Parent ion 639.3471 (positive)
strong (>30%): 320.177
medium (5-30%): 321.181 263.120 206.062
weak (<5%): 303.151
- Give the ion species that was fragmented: [2M+H]+
- Formula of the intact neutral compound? C17H22FN3O2
- SMILES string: CC1CN(C(=O)c2cc(N3CCCC3=O)ccc2F)CC(C)N1
- Instrument: Bruker timsTOF Pro 2
- Which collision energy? 40 eV
- CCS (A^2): 260.1
